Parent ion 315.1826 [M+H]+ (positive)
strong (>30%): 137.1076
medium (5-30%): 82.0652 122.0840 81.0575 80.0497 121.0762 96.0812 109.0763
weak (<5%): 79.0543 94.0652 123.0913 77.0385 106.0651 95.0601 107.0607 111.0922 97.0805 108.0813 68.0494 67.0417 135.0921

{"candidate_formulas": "C17H22N4O2 (+3.3 ppm), C12H22F4N4O (+7.5 ppm), C10H19FN10O (+8.2 ppm); 27 CHNOPSFCl formulas within 10 ppm", "formula": "C17H22N4O2", "diagnostic_ions": "77.0385 = phenyl", "rdbe": "9", "name": "N-[carbamoyl(phenyl)methyl]-2-(1,3,5-trimethyl-1H-pyrazol-4-yl)propanamide", "smiles": "Cc1nn(C)c(C)c1C(C)C(=O)NC(C(N)=O)c1ccccc1", "instrument": "Bruker timsTOF Pro 2", "collision_energy": "60 eV", "ccs": "179.3"}
